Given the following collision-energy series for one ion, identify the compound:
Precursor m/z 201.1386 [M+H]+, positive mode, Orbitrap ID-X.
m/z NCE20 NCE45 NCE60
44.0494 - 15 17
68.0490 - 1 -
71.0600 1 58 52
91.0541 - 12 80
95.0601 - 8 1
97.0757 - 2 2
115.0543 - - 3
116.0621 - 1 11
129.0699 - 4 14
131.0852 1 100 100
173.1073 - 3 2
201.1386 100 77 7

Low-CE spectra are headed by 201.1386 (C13H17N2+); high-CE spectra are headed by 131.0852 (C10H11+).
Q: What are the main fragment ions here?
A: 131.0852 C10H11+, 129.0699 C10H9+, 116.0621 C9H8+, 91.0541 C7H7+, 71.0600 C3H7N2+, 44.0494 C2H6N+
Q: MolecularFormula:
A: C13H16N2
Q: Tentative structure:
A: c1ccc2c(c1)CCCC2C1=NCCN1
Q: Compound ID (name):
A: Lopac-T-4264
